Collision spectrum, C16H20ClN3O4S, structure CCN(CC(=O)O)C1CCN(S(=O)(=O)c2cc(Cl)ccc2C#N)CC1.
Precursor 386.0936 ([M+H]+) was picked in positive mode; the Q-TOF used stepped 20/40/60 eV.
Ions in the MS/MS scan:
picco 386.094 int. 100 / picco 283.031 int. 64 / picco 135.995 int. 31 / picco 199.957 int. 28 / picco 228.984 int. 26 / picco 164.002 int. 23 / picco 216.983 int. 22 / picco 104.071 int. 18 / picco 83.073 int. 15 / picco 82.066 int. 13 / picco 254.999 int. 7 / picco 67.055 int. 6 / picco 100.019 int. 6 / picco 340.089 int. 4
